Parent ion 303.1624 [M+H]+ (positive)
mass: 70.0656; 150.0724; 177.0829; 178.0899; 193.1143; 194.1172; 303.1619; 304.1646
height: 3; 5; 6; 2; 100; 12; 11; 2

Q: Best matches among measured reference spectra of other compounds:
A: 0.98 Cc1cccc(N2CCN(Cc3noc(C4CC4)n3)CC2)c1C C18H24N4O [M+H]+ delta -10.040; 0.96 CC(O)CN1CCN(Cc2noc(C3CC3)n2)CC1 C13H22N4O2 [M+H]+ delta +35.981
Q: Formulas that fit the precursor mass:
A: C16H19FN4O (+2.8 ppm), C15H24ClFN2O (-3.3 ppm), C17H28Cl2 (-5.6 ppm), C12H25ClF2N2O2 (-7.1 ppm), C13H23FN4OS (-8.4 ppm); 22 CHNOPSFCl formulas within 10 ppm
Q: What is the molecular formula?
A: C16H19FN4O
Q: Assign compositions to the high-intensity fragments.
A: 193.1143 C11H14FN2+; 177.0829 C10H10FN2+; 150.0724 C9H9FN+
Q: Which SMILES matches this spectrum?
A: Fc1ccccc1N1CCN(Cc2noc(C3CC3)n2)CC1
Q: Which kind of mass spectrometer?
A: Bruker timsTOF Pro 2
Q: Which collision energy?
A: 20 eV
Q: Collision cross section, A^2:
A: 174.5
